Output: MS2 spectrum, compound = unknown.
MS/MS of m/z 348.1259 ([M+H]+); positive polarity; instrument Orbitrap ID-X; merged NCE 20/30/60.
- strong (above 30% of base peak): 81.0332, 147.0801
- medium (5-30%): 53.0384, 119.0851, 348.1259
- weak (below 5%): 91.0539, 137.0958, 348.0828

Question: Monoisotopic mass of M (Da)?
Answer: 347.1191
Question: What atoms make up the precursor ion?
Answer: C18H22NO4S+
Question: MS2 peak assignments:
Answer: 147.0801 C10H11O+, 119.0851 C9H11+, 81.0332 C5H5O+, 53.0384 C4H5+
Question: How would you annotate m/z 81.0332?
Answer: C5H5O+
Question: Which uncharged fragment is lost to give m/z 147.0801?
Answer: C8H11NO3S
Question: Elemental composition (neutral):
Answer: C18H21NO4S
Question: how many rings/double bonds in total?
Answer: 9
Question: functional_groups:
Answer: amide; sulfone; benzene ring; furan
Question: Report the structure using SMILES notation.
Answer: Cc1cc(C)c(C(=O)N2CC(S(=O)(=O)Cc3ccco3)C2)c(C)c1
